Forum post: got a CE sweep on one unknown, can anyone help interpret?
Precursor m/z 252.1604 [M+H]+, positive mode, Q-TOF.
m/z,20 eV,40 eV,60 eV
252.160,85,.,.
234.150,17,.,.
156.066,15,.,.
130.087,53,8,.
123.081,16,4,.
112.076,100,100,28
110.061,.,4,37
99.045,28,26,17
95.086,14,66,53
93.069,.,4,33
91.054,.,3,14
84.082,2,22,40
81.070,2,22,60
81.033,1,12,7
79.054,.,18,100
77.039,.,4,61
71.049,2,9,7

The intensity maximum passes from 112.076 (C6H10NO+) at low energy to 79.054 (C6H7+) at high energy.
fragments	234.150 C14H20NO2+; 156.066 C7H10NO3+; 130.087 C6H12NO2+; 123.081 C8H11O+; 112.076 C6H10NO+; 110.061 C6H8NO+; 99.045 C5H7O2+; 95.086 C7H11+
formula	C14H21NO3
smiles	CN(C(=O)CC1=CCCCC1)C1CC(C(=O)O)C1
